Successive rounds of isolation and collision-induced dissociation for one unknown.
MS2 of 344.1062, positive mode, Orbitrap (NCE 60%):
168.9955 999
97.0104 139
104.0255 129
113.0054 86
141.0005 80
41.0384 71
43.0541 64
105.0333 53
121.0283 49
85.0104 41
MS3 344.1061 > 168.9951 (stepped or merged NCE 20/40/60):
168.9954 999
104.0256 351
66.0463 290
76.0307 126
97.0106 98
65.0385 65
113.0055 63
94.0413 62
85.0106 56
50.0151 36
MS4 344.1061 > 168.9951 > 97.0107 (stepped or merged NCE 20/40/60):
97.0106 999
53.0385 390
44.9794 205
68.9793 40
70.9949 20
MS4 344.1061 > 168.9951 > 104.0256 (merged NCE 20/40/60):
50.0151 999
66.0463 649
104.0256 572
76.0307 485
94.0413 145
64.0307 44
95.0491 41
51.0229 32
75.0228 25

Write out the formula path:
C17H18N3O3S+ -(C10H13N3)-> C7H5O3S+ -(C2O3)-> C5H5S+
C17H18N3O3S+ -(C10H13N3)-> C7H5O3S+ -(HO2S)-> C7H4O+
How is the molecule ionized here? [M+H]+
Molecular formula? C17H17N3O3S
Inferred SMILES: CCCS(=O)(=O)c1ccccc1C(=O)Nc1nc2ccccc2[nH]1
